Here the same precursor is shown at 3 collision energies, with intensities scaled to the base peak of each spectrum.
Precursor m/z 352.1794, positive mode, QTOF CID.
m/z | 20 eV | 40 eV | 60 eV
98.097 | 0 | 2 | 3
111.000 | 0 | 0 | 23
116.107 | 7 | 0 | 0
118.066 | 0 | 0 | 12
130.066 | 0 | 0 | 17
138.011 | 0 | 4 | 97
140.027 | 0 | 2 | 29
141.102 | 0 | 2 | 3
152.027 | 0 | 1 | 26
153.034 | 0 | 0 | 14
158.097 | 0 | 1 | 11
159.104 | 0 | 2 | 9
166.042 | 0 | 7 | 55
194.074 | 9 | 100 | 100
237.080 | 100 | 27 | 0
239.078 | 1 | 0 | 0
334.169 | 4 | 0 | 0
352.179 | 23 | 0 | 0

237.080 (C12H14ClN2O+) is most intense at low collision energy but is overtaken by 194.074 (C11H13ClN+) at high collision energy.
Q: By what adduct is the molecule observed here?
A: [M+H]+
Q: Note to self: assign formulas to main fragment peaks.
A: 237.080 C12H14ClN2O+; 194.074 C11H13ClN+; 166.042 C9H9ClN+; 158.097 C11H12N+; 152.027 C8H7ClN+; 140.027 C7H7ClN+; 138.011 C7H5ClN+; 130.066 C9H8N+
Q: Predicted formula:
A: C18H26ClN3O2
Q: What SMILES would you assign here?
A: CN(CC1(CO)CC1)C(=O)NC1CCCN(c2ccccc2Cl)C1
